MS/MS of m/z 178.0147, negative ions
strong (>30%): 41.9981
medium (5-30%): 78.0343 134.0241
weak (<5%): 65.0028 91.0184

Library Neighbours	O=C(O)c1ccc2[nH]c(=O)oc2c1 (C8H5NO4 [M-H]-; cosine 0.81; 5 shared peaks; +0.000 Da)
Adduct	[M-H]-
Candidate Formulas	C8H5NO4 (+0.7 ppm), C6H7F2NOS (+1.9 ppm)
Formula	C8H5NO4
Precursor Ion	C8H4NO4-
Neutral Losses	CO2 (carbon dioxide) to 134.0241
Diagnostic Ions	41.9981 = cyanate
Smiles	O=C(O)c1cccc2[nH]c(=O)oc12
Instrument	Orbitrap ID-X
Collision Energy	NCE 60
